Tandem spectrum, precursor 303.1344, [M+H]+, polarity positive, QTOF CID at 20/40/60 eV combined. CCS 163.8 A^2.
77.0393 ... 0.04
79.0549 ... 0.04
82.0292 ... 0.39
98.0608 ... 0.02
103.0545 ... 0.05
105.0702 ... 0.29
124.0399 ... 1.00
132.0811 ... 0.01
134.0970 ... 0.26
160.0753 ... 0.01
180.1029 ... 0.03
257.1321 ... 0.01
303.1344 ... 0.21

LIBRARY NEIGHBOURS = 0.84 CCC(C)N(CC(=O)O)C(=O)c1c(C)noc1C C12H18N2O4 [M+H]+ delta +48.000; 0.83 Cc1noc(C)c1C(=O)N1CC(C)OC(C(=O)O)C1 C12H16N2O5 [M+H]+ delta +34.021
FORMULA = C16H18N2O4
PRECURSOR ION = C16H19N2O4+
RDBE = 9
GROUPS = carboxylic acid, amide, benzene ring
SMILES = Cc1noc(C)c1C(=O)N(CCc1ccccc1)CC(=O)O
